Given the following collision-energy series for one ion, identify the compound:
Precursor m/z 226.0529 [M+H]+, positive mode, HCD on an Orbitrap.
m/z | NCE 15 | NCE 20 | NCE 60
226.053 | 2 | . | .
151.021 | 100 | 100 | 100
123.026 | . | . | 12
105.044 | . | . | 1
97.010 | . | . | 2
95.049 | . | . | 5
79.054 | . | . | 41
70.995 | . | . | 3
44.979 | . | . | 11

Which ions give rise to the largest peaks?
151.021 C8H7OS+, 123.026 C7H7S+
Proposed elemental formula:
C10H11NO3S
Structure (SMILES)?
O=C(O)CNC(=O)c1cc2c(s1)CCC2
